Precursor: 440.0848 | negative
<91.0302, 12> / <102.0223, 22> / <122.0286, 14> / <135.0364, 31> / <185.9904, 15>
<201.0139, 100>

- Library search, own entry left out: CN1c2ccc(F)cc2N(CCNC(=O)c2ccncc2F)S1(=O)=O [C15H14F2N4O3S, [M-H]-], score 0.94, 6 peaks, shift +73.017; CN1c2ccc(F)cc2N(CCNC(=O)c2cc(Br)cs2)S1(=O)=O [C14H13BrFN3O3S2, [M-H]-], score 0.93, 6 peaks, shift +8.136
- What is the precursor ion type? [M-H]-
- Formula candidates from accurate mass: C19H21ClFN3O4S (-1.0 ppm), C10H20ClF3N7O5P (+3.8 ppm), C15H23NO12S (-4.6 ppm); 141 CHNOPSFCl formulas within 5 ppm
- Which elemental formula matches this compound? C19H21ClFN3O4S
- Best-matching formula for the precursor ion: C19H20ClFN3O4S-
- Inferred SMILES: CN1c2ccc(F)cc2N(CCNC(=O)C(C)(C)Oc2ccc(Cl)cc2)S1(=O)=O
- Instrument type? Orbitrap ID-X, MSn scans merged into one pseudo-MS2
- Energy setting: stepped or merged NCE 15/20/40/60
